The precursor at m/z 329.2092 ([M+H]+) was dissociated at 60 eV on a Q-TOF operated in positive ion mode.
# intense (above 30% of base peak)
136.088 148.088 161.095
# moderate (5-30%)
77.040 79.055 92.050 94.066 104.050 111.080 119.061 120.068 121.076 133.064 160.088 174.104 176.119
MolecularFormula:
C17H24N6O
Structural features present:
alcohol; aniline nitrogen
Structure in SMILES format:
CCc1nnc(C2CC(O)C(CNc3cc4c(nn3)CCC4)C2)[nH]1
